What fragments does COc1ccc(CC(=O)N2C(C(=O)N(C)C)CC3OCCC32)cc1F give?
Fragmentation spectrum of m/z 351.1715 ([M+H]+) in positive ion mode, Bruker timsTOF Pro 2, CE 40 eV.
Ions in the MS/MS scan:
94.0658/25
112.0763/100 C6H10NO+
139.0559/32 C8H8FO+
